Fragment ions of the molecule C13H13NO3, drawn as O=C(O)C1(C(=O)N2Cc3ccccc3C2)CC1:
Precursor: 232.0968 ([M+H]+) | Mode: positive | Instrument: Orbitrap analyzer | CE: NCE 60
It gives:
minor [below 5%]	57.0333,67.0174,68.9967,105.0695
moderate [5-30%]	45.0333,85.0280,91.0538,93.0695,113.0229,117.0570,119.0487,120.0804,146.0596
major [above 30% of base peak]	41.0384,43.0177,53.0019,69.0331,95.0124,97.0280,118.0647
